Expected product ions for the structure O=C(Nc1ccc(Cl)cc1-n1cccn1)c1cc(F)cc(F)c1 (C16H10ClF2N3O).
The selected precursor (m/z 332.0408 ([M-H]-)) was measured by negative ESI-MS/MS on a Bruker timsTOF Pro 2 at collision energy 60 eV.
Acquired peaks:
strong (>30%): 73.0074 93.0137
medium (5-30%): 113.0199
